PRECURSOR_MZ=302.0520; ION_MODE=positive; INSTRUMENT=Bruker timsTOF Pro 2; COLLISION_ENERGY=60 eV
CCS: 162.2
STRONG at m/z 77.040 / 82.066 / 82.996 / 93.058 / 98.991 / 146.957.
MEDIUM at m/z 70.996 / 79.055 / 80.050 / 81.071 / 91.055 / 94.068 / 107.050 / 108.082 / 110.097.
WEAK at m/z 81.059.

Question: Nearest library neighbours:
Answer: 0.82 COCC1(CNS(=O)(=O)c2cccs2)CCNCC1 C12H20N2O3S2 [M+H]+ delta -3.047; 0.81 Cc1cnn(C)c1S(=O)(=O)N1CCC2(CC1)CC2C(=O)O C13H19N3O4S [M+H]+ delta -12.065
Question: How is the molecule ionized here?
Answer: [M+H]+
Question: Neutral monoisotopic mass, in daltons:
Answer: 301.0442
Question: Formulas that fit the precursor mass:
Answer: C12H15NO4S2 (+1.6 ppm), C10H12FN5OS2 (-6.7 ppm), C10H4FN9O2 (-8.2 ppm), C12H16ClN3S2 (-8.9 ppm); 53 CHNOPSFCl formulas within 10 ppm
Question: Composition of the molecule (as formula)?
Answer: C12H15NO4S2
Question: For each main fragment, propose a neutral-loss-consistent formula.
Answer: 146.957 C4H3O2S2+, 93.058 C6H7N+, 82.996 C4H3S+, 82.066 C5H8N+, 77.040 C6H5+
Question: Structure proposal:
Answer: O=C(O)C1CC12CCN(S(=O)(=O)c1cccs1)CC2
